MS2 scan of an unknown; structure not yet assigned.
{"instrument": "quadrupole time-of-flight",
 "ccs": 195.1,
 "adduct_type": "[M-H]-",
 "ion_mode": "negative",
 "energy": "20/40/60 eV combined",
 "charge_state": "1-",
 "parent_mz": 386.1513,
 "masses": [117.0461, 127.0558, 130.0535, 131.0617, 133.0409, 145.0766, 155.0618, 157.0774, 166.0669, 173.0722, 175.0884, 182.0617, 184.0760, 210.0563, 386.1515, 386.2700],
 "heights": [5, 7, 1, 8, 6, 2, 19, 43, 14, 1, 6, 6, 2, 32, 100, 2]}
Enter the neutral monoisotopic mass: 387.1583. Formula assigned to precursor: C23H20N3O3-. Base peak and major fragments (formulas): 210.0563 C13H8NO2-; 166.0669 C12H8N-; 157.0774 C10H9N2-; 155.0618 C10H7N2-; 131.0617 C8H7N2-. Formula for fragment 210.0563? C13H8NO2-. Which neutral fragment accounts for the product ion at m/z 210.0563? C10H12N2O. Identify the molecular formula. C23H21N3O3. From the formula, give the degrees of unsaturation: 15. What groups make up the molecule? amide; lactam; benzene ring. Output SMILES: O=C(CNC(=O)c1ccc2ccccc2c1)Nc1ccccc1N1CCCC1=O.
